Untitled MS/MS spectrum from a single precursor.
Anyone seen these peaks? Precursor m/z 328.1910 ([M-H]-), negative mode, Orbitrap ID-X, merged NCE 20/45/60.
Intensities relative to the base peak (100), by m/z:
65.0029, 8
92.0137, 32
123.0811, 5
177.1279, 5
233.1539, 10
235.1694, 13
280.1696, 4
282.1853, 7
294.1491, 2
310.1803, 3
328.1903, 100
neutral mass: 329.1991
fragments: 282.1853 C19H24NO-, 280.1696 C19H22NO-, 235.1694 C15H23O2-, 233.1539 C15H21O2-, 177.1279 C12H17O-, 123.0811 C8H11O-, 92.0137 C5H2NO-, 65.0029 C4HO-
formula: C20H27NO3
smiles: CC12CCC3C(CCC45OC4C(O)=C(C#N)CC35C)C1CCC2O
name: Trilostane
